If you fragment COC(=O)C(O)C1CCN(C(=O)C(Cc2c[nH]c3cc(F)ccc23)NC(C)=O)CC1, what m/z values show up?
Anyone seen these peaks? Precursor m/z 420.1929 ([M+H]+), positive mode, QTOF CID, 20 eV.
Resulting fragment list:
MZ: [174.113, 205.078, 219.093, 247.089]
intensity: [1000, 28, 115, 146]
ann: ["C8H16NO3+", "C11H10FN2O+", "C12H12FN2O+", "C13H12FN2O2+"]
Collision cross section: 195.0
